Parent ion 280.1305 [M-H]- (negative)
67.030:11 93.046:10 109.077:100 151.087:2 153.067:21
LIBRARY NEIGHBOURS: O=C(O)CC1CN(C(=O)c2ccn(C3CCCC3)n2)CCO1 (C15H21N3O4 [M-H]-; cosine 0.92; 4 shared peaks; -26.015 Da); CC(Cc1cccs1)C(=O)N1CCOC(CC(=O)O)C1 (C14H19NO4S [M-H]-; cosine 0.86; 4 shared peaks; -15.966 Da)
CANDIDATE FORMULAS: C13H19N3O4 (+0.8 ppm), C13H25ClFNS (-0.9 ppm), C14H15N7 (-4.0 ppm), C11H24FN3S2 (-6.4 ppm), C13H22ClF2NO (+7.0 ppm); 16 CHNOPSFCl formulas within 10 ppm
FORMULA: C13H19N3O4
FRAGMENTS: 109.077 C6H9N2-, 93.046 C5H5N2-, 67.030 C3H3N2-
SMILES: CC(C)n1ccc(C(=O)N2CCOC(CC(=O)O)C2)n1
INSTRUMENT: Bruker timsTOF Pro 2
COLLISION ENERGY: 40 eV
CCS: 167.1
